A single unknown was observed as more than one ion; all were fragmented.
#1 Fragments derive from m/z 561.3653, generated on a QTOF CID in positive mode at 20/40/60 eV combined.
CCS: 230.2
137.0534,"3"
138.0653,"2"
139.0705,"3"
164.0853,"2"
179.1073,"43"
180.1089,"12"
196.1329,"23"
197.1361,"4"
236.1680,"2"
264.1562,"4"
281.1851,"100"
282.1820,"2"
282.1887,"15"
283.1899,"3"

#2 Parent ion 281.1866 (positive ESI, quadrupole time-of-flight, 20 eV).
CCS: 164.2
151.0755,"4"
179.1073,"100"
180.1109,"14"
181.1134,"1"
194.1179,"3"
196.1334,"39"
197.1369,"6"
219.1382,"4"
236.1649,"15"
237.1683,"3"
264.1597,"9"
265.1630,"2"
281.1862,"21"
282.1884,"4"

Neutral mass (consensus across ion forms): 280.1790 from 561.3653 as [2M+H]+, 280.1793 from 281.1866 as [M+H]+
1. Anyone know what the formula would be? C15H24N2O3
2. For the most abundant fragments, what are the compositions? from the [2M+H]+ precursor, 281.1851 C15H25N2O3+, 196.1329 C11H18NO2+, 179.1073 C11H15O2+
3. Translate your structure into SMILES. COc1ccc(CC(C)NC(=O)C(C)(C)N)cc1OC
4. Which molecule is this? 2-amino-N-[1-(3,4-dimethoxyphenyl)propan-2-yl]-2-methylpropanamide
